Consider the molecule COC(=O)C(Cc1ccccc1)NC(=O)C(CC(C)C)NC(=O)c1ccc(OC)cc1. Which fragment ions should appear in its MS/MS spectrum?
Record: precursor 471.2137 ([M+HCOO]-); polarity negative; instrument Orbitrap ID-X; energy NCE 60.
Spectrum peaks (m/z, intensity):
41.9979 86 CNO-
44.9976 59 CHO2-
52.0186 30 C3H2N-
72.0083 6
91.0544 9 C7H7-
98.9953 5
102.0340 8 C7H4N-
116.0495 75 C8H6N-
118.0652 46 C8H8N-
123.0917 5
146.0599 5 C9H8NO-
150.0547 100 C8H8NO2-
174.0547 6 C10H8NO2-
188.0337 12 C10H6NO3-
218.1168 7 C13H16NO2-
231.0882 13
